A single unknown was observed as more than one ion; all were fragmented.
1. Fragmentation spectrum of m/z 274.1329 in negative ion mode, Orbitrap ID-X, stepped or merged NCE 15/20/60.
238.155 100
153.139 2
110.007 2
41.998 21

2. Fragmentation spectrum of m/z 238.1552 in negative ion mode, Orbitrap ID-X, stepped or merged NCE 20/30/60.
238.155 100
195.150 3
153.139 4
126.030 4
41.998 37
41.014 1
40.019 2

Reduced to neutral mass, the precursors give 239.1635 from 274.1329 as [M+Cl]-, 239.1625 from 238.1552 as [M-H]-.
FORMULA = C12H21N3O2
FRAGMENTS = from the [M-H]- precursor, 126.030 C4H4N3O2-; 41.998 CNO-
CLASS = Diazines / Pyrimidines and pyrimidine derivatives
SMILES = CCCCCCCCNc1cc(=O)[nH]c(=O)[nH]1
